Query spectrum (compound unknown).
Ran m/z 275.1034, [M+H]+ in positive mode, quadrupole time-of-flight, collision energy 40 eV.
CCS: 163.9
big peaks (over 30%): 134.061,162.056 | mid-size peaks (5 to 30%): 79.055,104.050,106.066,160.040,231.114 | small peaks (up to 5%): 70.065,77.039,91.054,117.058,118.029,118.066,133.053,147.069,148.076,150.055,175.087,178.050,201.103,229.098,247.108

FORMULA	C14H14N2O4
SMILES	Cc1ccc2oc(C(=O)N3CCCC3C(=O)O)cc2n1
